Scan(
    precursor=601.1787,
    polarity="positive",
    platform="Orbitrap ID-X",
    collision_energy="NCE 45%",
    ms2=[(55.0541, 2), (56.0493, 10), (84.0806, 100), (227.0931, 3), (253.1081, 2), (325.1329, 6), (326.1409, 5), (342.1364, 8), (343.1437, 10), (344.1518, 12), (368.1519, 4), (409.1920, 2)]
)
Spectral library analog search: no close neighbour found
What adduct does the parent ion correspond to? [M+H]+
What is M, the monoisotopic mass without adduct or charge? 600.1710
What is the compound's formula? C31H29ClN6O3S
Determine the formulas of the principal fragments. 84.0806 C5H10N+, 56.0493 C3H6N+
Telltale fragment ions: 84.0806 = tetrahydropyridinium (piperidine type)
Ring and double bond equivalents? 20
What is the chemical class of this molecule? Diazines / Pyrimidines and pyrimidine derivatives
Annotation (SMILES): c1ccc(NS(=O)(=O)c2ccccc2Cl)c2ccc(C)c(Oc3ncccc3-c3ccnc(NC4CCCNC4)n3)c12
Compound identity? Kira8
